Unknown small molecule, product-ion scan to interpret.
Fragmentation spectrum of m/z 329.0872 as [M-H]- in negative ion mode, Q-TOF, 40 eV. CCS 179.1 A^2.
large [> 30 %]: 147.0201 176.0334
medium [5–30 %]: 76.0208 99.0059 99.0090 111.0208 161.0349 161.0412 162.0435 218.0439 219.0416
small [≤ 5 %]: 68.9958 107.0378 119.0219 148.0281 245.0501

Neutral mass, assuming [M-H]-: 329.0872 + 1.0073 = 330.0945 Da.
My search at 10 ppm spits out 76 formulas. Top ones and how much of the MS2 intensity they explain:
C14H17F2N2O3P 0.0 ppm, 98%
C13H13F3N4O3 +1.5 ppm, 100%
C13H16F2N4O2S -5.2 ppm, 98%
The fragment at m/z 68.9958 argues against C14H17F2N2O3P, since only C13H13F3N4O3 gives a fit, namely CF3-.
C13H13F3N4O3 (+1.5 ppm, RDBE 8) gives the best fit to the product ions.
MS2 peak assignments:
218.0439 C9H7F3NO2-, loss of C4H5N3O
176.0334 C7H5F3NO-, loss of C6H7N3O2
162.0435 C8H6N2O2-, loss of C5H6F3N2O
161.0349 C8H5N2O2-, loss of C5H7F3N2O
147.0201 C7H3N2O2-, loss of C6H9F3N2O
99.0059 C2H2F3O-, loss of C11H10N4O2
68.9958 CF3-, loss of C12H12N4O3
Structural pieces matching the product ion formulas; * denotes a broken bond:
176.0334 *c1ccc(OCC(F)(F)F)nc1
162.0435 *Oc1ccc(C(=O)NC(*)C)cn1
161.0349 *Oc1ccc(C(=O)NC(*)C)cn1
147.0201 *COc1ccc(C(=O)N*)cn1
Confirmed: C(Oc1ccc(C(=O)NC(C)c2nc(C)no2)cn1)C(F)(F)F (C13H13F3N4O3).
